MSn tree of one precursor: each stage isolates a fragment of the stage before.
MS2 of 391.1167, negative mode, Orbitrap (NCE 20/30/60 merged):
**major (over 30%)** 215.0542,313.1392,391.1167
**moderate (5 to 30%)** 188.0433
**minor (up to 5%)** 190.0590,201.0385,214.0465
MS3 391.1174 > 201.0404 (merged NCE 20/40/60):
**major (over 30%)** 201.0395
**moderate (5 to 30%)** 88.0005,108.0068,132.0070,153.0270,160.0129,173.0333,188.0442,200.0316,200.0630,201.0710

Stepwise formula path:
C14H18F3N6O2S- -(C7H14N2O2S)-> C7H4F3N4-
Precursor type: [M-H]-
Molecular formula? C14H19F3N6O2S
Annotated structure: n12nc(NCC3CCCN3S(C)(=O)=O)c(C)c(C)c1nnc2C(F)(F)F
